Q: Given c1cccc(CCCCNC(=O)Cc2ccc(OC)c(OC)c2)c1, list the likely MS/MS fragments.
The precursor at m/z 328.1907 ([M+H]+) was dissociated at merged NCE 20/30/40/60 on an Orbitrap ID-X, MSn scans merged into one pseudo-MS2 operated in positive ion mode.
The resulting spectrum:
1) (91.054, 100)
2) (151.075, 97)
3) (150.128, 82)
4) (328.191, 69)
5) (107.049, 36)
6) (65.038, 18)
7) (133.101, 15)
8) (105.033, 12)
9) (79.054, 11)
10) (135.044, 7)
11) (78.046, 7)
12) (108.057, 7)
13) (90.046, 6)
14) (77.038, 6)
15) (95.049, 6)
16) (89.038, 5)
